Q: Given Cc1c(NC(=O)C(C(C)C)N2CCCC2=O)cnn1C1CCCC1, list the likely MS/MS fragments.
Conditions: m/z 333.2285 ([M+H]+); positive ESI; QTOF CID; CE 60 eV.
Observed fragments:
69.0340 [4]
70.0656 [2]
72.0814 [8]
86.0606 [61]
98.0605 [27]
112.1125 [6]
140.1074 [100]
